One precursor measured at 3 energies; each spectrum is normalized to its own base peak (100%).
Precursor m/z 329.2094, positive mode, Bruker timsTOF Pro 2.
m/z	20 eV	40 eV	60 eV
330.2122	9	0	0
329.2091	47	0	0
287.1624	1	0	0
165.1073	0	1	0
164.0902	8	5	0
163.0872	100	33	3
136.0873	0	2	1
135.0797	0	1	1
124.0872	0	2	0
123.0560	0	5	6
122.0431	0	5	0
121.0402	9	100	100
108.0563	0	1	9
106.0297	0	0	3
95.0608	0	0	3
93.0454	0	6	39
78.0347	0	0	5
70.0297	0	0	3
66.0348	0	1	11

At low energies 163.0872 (C9H11N2O+) dominates the spectrum; 121.0402 (C6H5N2O+) does so at high energies.
1. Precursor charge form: [M+H]+
2. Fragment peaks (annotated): 163.0872 C9H11N2O+; 121.0402 C6H5N2O+; 93.0454 C5H5N2+; 66.0348 C4H4N+
3. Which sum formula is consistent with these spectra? C17H24N6O
4. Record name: 5-[4-(1-methyl-1H-pyrazol-4-yl)piperazine-1-carbonyl]-N-(propan-2-yl)pyridin-2-amine
5. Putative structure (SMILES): CC(C)Nc1ccc(C(=O)N2CCN(c3cnn(C)c3)CC2)cn1
